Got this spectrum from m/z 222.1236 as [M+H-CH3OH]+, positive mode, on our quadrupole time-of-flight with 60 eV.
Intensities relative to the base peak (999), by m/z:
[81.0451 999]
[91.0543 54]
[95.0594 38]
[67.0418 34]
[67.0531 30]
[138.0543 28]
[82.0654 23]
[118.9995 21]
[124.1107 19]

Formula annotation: C12H19N3O3. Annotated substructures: amide; methoxy; pyrrolidine; pyrazole. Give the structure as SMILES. COC1CC(COC)N(C(=O)Cc2ccn[nH]2)C1. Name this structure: 1-[(2S,4S)-4-methoxy-2-(methoxymethyl)pyrrolidin-1-yl]-2-(1H-pyrazol-5-yl)ethan-1-one.
